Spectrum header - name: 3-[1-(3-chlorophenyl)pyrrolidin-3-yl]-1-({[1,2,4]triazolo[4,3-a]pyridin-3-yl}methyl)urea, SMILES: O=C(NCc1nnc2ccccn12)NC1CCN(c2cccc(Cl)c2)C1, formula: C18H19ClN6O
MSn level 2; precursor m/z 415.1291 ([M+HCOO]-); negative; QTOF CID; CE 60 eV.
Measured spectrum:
strong (>30%): 118.040
medium (5-30%): 91.030 126.011 173.046
